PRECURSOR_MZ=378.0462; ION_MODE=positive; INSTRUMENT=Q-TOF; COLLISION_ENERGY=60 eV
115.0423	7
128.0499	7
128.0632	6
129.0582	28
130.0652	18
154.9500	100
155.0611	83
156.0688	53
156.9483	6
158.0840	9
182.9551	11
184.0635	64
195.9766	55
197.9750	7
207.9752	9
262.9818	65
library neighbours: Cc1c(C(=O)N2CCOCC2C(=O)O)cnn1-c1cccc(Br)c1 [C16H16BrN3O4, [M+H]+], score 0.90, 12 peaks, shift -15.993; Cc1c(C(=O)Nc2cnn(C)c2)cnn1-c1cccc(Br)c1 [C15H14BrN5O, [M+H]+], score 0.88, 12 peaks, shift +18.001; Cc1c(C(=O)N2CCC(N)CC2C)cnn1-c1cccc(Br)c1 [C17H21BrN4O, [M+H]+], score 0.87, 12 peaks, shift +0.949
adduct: [M+H]+
formula: C16H16BrN3O3
fragments: 262.9818 C11H8BrN2O+, 184.0635 C11H8N2O+, 156.0688 C10H8N2+, 155.0611 C10H7N2+, 154.9500 C6H4Br+
groups: carboxylic acid, amide, benzene ring, pyrazole, aryl bromide
smiles: Cc1c(C(=O)N(CC(=O)O)C2CC2)cnn1-c1cccc(Br)c1
